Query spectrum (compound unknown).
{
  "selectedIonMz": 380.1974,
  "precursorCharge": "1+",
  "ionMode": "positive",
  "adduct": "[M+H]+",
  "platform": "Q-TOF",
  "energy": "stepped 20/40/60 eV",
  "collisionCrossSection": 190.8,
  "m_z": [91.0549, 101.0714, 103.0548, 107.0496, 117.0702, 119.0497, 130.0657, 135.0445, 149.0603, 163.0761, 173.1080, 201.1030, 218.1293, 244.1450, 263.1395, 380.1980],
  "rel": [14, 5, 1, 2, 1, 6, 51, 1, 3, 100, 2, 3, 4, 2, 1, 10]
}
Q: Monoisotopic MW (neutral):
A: 379.1896
Q: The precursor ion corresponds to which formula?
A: C22H26N3O3+
Q: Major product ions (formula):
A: 163.0761 C10H11O2+, 130.0657 C9H8N+, 91.0549 C7H7+
Q: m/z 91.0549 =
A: C7H7+
Q: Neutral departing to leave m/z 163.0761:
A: C12H15N3O
Q: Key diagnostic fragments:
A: 91.0549 = benzyl/tropylium
Q: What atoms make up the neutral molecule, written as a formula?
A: C22H25N3O3
Q: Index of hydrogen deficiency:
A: 12
Q: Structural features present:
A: urea, benzene ring, indole
Q: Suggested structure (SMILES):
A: CCN(Cc1ccc2[nH]ccc2c1)C(=O)NC(C)c1ccc2c(c1)OCCO2
